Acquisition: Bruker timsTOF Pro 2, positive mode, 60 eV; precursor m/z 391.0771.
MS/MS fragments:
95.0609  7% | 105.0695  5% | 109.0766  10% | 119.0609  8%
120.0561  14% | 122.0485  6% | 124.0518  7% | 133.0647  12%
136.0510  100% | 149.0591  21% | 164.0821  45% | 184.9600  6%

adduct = [M+H]+
neutral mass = 390.0691
precursor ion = C17H20BrN4O2+
fragments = 164.0821 C8H10N3O+; 136.0510 C6H6N3O+; 120.0561 C6H6N3+
formula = C17H19BrN4O2
rdbe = 10
groups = urea; benzene ring; pyrazole; aryl bromide
smiles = Cn1cc(NC(=O)N2CCOc3cc(Br)ccc3C2)c(C2CC2)n1
name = 8-bromo-N-(3-cyclopropyl-1-methyl-1H-pyrazol-4-yl)-2,3,4,5-tetrahydro-1,4-benzoxazepine-4-carboxamide
